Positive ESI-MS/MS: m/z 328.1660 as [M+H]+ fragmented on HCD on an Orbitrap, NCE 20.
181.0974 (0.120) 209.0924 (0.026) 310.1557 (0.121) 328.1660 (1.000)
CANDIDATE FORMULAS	C10H23ClFN7O2 (+0.4 ppm), C18H21N3O3 (+1.3 ppm), C15H22FN3O4 (-2.2 ppm), C16H26NO4P (-3.7 ppm), C14H25F3NO2P (+3.7 ppm); 17 CHNOPSFCl formulas within 5 ppm
FORMULA	C18H21N3O3
PRECURSOR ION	C18H22N3O3+
SMILES	COc1ccc(C)cc1NC(=O)c1cc(N2CCOCC2)ccn1
